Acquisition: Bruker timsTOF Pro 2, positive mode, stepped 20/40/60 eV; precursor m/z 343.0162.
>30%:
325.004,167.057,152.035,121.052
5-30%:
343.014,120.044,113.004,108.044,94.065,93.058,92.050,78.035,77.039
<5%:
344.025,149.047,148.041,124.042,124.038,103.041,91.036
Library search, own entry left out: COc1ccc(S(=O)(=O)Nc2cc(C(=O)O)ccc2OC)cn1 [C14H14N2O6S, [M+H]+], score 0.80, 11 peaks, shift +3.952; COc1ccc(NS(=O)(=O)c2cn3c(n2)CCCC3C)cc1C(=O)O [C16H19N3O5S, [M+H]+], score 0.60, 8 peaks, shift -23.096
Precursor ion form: [M+H]+
Which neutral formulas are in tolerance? C9H12FN2O7PS (+0.7 ppm), C7H14F3N2O4PS2 (+1.3 ppm), C13H11ClN2O5S (+3.5 ppm), C13H12Cl2N4OS (-5.7 ppm), C10H11N6O2PS2 (-9.7 ppm); 141 CHNOPSFCl formulas within 10 ppm
Best-fit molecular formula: C13H11ClN2O5S
Canonical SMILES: COc1ccc(C(=O)O)cc1NS(=O)(=O)c1cncc(Cl)c1
